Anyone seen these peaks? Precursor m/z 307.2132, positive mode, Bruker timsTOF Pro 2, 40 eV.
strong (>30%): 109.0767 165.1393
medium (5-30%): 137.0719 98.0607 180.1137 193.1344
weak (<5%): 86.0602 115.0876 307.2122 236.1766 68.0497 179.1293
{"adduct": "[M+H]+", "formula": "C16H26N4O2", "groups": "amide; lactam; pyrazole", "smiles": "Cc1nn(CC(C)C)c(C)c1CC(=O)N1CCNC(=O)CC1"}
